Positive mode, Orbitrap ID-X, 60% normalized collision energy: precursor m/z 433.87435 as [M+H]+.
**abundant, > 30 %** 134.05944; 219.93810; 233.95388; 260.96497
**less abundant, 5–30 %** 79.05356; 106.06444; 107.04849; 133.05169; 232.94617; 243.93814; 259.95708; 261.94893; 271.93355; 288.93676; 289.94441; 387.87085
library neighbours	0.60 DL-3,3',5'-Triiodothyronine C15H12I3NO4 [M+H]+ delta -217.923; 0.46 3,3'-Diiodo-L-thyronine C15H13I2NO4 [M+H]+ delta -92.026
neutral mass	432.8672
formula	C9H9I2NO3
fragments	260.96497 C8H8INO+, 259.95708 C8H7INO+, 243.93814 C8H5IO+, 233.95388 C7H7IO+, 219.93810 C6H5IO+
class	Organic acids and derivatives / Carboxylic acids and derivatives
np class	Amino acids and Peptides > Small peptides
smiles	NC(Cc1cc(I)c(O)c(I)c1)C(=O)O
name	3,5-Diiodo-L-tyrosine
